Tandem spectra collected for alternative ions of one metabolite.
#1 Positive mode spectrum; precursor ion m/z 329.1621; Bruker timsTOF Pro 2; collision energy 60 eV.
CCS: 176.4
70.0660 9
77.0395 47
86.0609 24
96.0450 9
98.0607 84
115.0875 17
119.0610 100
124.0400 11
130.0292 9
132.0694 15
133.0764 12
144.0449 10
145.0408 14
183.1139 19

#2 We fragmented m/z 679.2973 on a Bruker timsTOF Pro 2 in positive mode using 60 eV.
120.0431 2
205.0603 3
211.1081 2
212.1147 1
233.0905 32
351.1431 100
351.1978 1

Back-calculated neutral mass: 328.1548 from 329.1621 as [M+H]+; 328.1540 from 679.2973 as [2M+Na]+.
Which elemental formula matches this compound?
C17H20N4O3
Which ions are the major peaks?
from the [2M+Na]+ precursor, 351.1431 C17H20N4NaO3+
Canonical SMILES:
NC(=O)C1CCN(C(=O)CCCc2nc(-c3ccccc3)no2)C1
